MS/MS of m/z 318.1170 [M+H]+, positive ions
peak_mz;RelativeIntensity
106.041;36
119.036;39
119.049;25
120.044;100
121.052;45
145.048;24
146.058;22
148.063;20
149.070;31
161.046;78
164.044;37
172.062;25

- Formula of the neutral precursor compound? C15H13F2N5O
- Product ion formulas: 172.062 C8H6N5+; 164.044 C10H6F2+; 161.046 C7H5N4O+
- Translate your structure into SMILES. OC1CC(c2cc(F)ccc2F)N(c2ncnc3nc[nH]c23)C1
- MS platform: Bruker timsTOF Pro 2
- Collision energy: 60 eV
- CCS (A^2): 167.5
